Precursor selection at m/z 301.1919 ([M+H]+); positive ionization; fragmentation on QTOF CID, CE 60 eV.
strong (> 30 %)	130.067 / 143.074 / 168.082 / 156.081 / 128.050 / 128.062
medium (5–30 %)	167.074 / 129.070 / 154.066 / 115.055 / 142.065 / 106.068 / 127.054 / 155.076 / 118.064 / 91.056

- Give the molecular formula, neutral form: C18H24N2O2
- In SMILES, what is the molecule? O=C(O)CCCCN1CCCCC1c1cc2ccccc2[nH]1
